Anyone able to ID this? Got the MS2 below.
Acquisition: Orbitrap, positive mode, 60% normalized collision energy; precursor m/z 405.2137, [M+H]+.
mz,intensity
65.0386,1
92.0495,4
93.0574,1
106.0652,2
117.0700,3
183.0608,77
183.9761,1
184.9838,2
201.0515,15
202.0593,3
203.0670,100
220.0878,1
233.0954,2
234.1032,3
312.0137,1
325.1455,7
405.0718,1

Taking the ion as [M+H]+, the neutral mass is 405.2137 - 1.0073 = 404.2064 Da.
Even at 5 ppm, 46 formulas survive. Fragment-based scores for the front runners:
C26H26F2N2 0.0 ppm, 92%
C13H28N10O3S -0.6 ppm, 64%
C23H27F3N2O -2.8 ppm, 92%
Rather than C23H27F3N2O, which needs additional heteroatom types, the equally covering C26H26F2N2 is selected (0.0 ppm, RDBE 14).
Fragment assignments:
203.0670 C13H9F2+, loss of C13H18N2
201.0515 C13H7F2+, loss of C13H20N2
183.0608 C13H8F+, loss of C13H19FN2
117.0700 C9H9+, loss of C17H18F2N2
What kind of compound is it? Benzene and substituted derivatives / Diphenylmethanes
What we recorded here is flunarizine, with formula C26H26F2N2 and SMILES Fc1ccc(C(c2ccc(F)cc2)N2CCN(CC=Cc3ccccc3)CC2)cc1.
